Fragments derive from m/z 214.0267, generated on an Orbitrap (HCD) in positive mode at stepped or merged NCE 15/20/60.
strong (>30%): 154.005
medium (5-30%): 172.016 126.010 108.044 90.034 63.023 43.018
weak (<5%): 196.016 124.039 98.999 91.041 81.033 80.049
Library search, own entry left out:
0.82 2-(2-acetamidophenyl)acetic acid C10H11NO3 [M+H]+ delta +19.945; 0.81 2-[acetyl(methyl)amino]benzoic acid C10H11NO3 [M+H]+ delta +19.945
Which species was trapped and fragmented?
[M+H]+
Formulas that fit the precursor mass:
C9H8ClNO3 (+0.7 ppm), C8H8NO4P (+1.5 ppm), C7H10ClF2NS (+1.7 ppm); 9 CHNOPSFCl formulas within 5 ppm
Empirical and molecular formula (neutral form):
C9H8ClNO3
Fragmentation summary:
196.016 C9H7ClNO2+, 172.016 C7H7ClNO2+, 154.005 C7H5ClNO+, 126.010 C6H5ClN+, 108.044 C6H6NO+, 90.034 C6H4N+, 43.018 C2H3O+
SMILES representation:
CC(=O)Nc1c(Cl)cccc1C(=O)O
Substance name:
2-(acetylamino)-3-chlorobenzoic acid
